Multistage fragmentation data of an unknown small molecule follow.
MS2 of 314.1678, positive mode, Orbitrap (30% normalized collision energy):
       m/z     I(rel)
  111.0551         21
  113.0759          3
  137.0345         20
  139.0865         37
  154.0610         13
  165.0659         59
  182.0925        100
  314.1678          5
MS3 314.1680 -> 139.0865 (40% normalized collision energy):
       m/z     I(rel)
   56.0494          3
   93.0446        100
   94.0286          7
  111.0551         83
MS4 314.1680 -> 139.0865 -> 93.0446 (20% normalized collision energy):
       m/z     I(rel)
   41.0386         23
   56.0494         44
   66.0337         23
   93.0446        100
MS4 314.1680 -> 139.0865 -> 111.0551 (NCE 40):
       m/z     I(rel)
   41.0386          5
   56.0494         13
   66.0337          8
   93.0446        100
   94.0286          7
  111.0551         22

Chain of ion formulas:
C15H22F2N3O2+ -(C8H11F2NO)-> C7H11N2O+ -(C2H6O)-> C5H5N2+
C15H22F2N3O2+ -(C8H11F2NO)-> C7H11N2O+ -(C2H4)-> C5H7N2O+
Which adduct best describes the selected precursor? [M+H]+. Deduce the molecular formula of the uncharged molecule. C15H21F2N3O2. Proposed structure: CCOc1cccc(NC(=O)NC2(C)CCC(F)(F)CC2)n1.
